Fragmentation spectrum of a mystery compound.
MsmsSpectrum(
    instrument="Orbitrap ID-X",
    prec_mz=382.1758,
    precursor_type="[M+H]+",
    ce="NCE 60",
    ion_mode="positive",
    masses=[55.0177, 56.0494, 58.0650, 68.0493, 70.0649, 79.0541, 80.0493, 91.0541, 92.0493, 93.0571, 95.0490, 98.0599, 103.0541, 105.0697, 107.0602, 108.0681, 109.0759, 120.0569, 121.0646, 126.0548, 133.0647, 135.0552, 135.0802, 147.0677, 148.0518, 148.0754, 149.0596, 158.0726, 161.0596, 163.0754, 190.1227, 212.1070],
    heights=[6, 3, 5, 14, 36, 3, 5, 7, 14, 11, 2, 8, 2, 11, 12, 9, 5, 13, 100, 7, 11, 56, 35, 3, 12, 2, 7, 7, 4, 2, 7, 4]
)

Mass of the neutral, [M+H]+ basis: 382.1758 - 1.0073 = 381.1685 Da
The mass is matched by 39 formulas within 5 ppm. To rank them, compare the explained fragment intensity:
C21H23N3O4 -0.9 ppm, 100%
C16H24ClN7O2 +1.4 ppm, 100%
C15H24N7O3P +1.8 ppm, 100%
C14H23N9O2S -2.7 ppm, 100%
C14H20FN9O3 +3.2 ppm, 100%
Candidate C21H23N3O4 preferred (-0.9 ppm, RDBE 12); candidates such as C16H24ClN7O2 achieve the same coverage only with more heteroatom kinds.
Assign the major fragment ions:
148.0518 C9H8O2+, loss of C12H16N3O2
135.0802 C9H11O+, loss of C12H13N3O3
135.0552 C7H7N2O+, loss of C14H17NO3
121.0646 C8H9O+, loss of C13H15N3O3
120.0569 C8H8O+, loss of C13H16N3O3
107.0602 C6H7N2+, loss of C15H17NO4
92.0493 C6H6N+, loss of C15H18N2O4
70.0649 C4H8N+, loss of C17H16N2O4
68.0493 C4H6N+, loss of C17H18N2O4
Our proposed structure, COc1ccc(C2C(C(=O)NCc3ccncc3)OCC(=O)N2C2CC2)cc1, matches the formula C21H23N3O4.
